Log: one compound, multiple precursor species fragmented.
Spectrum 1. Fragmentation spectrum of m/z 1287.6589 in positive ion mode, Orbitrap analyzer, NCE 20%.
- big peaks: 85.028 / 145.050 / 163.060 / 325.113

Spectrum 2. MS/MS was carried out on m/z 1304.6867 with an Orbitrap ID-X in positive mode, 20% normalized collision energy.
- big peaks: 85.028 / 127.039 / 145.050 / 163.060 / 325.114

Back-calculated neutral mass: 1286.6516 from 1287.6589 as [M+H]+, 1286.6529 from 1304.6867 as [M+NH4]+.
{"formula": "C60H102O29", "fragments": "from the [M+NH4]+ precursor, 325.114 C12H21O10+, 163.060 C6H11O5+, 145.050 C6H9O4+, 127.039 C6H7O3+, 85.028 C4H5O2+", "class": "Lipids and lipid-like molecules > Steroids and steroid derivatives > Steroidal glycosides", "name": "Mogroside V", "smiles": "CC(CCC(OC1OC(COC2OC(CO)C(O)C(O)C2O)C(O)C(O)C1OC1OC(CO)C(O)C(O)C1O)C(C)(C)O)C1CCC2(C)C3CC=C4C(CCC(OC5OC(COC6OC(CO)C(O)C(O)C6O)C(O)C(O)C5O)C4(C)C)C3(C)C(O)CC12C"}
